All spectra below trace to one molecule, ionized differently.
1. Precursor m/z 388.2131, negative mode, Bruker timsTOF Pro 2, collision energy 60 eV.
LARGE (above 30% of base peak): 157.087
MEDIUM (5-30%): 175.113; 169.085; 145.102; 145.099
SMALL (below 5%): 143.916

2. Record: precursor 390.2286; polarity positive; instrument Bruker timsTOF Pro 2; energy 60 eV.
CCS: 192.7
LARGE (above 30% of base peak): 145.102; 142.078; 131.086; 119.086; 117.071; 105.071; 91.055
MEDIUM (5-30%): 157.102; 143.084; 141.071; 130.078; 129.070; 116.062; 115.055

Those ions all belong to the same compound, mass 389.2204 from 388.2131 as [M-H]-; 389.2213 from 390.2286 as [M+H]+.
formula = C22H31NO5
fragments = from the [M+H]+ precursor, 142.078 C11H10+; 131.086 C10H11+; 119.086 C9H11+; 117.071 C9H9+; 105.071 C8H9+
smiles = Cc1ccccc1C1(C(=O)NCC(CC2CCOCC2)C(=O)O)CCOCC1
